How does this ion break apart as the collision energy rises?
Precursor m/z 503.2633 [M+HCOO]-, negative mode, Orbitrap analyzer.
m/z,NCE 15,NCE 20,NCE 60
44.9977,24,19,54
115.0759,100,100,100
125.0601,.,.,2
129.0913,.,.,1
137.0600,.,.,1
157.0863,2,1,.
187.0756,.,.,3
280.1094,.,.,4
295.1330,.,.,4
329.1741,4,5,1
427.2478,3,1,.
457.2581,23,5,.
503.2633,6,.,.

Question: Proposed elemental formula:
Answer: C27H38O6
Question: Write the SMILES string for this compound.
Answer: CC(C)(C)CC(=O)OCC(=O)C1(O)CCC2C3CCC4=CC(=O)C=CC4(C)C3C(O)CC21C
Question: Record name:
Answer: prednisolone tebutate
